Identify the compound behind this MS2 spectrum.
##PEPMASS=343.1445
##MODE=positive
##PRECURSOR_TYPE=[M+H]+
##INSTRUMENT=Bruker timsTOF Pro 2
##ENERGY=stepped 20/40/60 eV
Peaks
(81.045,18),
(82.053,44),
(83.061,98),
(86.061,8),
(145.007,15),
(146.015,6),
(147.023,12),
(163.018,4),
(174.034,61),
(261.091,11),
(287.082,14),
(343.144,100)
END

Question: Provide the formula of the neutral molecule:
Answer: C14H22N4O4S
Question: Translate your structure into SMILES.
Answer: Cn1cnc(S(=O)(=O)NCC(=O)N2CCOCC2CC2CC2)c1
Question: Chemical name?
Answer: N-{2-[3-(cyclopropylmethyl)morpholin-4-yl]-2-oxoethyl}-1-methyl-1H-imidazole-4-sulfonamide
